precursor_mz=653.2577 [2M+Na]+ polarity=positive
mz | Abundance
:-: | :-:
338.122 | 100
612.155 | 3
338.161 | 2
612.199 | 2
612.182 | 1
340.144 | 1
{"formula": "C15H17N5O3", "instrument": "Bruker timsTOF Pro 2", "collision_energy": "20 eV", "ccs": "224.0"}
